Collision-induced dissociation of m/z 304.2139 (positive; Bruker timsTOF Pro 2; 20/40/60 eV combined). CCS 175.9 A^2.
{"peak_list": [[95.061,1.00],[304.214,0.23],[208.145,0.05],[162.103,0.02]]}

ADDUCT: [M+H]+
FORMULA: C16H25N5O
RDBE: 7
SMILES: n1(C)cc(CN2CC(COCC)C(c3cnn(C)c3)C2)cn1
